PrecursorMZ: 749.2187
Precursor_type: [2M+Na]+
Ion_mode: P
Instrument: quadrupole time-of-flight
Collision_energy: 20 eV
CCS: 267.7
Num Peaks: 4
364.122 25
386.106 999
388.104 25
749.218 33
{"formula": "C18H21NO5S", "rdbe": "9"}
